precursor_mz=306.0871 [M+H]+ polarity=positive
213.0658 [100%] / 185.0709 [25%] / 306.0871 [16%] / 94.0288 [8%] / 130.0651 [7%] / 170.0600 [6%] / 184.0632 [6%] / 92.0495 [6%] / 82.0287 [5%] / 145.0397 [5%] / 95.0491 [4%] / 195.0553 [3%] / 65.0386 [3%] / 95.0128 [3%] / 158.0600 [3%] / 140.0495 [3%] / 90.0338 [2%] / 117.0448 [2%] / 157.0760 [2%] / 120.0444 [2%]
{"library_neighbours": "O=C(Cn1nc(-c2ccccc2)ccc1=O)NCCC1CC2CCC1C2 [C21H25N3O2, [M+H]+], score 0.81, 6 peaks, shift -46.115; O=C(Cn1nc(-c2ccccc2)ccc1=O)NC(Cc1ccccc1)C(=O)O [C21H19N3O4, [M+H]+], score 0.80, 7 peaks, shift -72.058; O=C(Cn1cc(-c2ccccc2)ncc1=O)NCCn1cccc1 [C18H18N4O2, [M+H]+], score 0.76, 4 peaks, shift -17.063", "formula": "C17H11N3O3", "precursor_ion": "C17H12N3O3+", "fragments": "213.0658 C12H9N2O2+, 185.0709 C11H9N2O+, 94.0288 C5H4NO+", "smiles": "O=c1c2ccccc2nc(-c2ccco2)n1N=Cc1ccco1", "name": "2-(2-furyl)-3-[(2-furylmethylene)amino]-4(3H)-quinazolinone", "instrument": "Orbitrap ID-X, MSn scans merged into one pseudo-MS2", "collision_energy": "stepped or merged NCE 20/30/40/60"}
